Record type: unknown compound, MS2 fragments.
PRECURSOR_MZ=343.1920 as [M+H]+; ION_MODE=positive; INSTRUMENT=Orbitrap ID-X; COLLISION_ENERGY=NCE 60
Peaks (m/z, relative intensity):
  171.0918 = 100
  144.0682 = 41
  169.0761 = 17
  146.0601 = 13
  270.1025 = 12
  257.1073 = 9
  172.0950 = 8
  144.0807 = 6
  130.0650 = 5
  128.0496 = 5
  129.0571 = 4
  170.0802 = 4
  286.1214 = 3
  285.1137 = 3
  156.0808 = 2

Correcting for [M+H]+, the parent compound comes out at 343.1920 - 1.0073 = 342.1847 Da.
Filtering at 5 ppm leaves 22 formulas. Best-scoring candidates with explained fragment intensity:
C22H22N4 +0.8 ppm, 90%
C9H21F3N10O -1.4 ppm, 68%
C12H20F2N10 +2.0 ppm, 82%
C19H23FN4O -2.5 ppm, 84%
C21H27ClN2 -4.5 ppm, 78%
best_formula=C22H22N4 ppm_error=+0.8 rdbe=14
My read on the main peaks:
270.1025 C18H12N3+, loss of C4H11N
171.0918 C11H11N2+, loss of C11H12N2
169.0761 C11H9N2+, loss of C11H14N2
144.0682 C9H8N2+, loss of C13H15N2
128.0496 C9H6N+, loss of C13H17N3
The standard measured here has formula C22H22N4 and structure CCn1c(=NN=c2ccc3ccccc3n2CC)ccc2ccccc21.
